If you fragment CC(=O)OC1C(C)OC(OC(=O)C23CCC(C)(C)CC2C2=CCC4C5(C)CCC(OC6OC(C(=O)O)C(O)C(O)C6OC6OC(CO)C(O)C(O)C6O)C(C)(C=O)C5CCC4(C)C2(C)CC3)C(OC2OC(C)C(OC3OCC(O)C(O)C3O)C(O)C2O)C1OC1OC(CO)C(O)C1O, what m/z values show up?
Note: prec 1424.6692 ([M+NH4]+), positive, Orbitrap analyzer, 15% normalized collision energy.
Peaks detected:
    111.0437 / 0.31
    171.0655 / 0.16 <C8H11O4+>
    189.0756 / 1.00 <C8H13O5+>
    317.1219 / 0.14
    321.1179 / 0.18
    335.1335 / 0.65
    453.3380 / 0.16
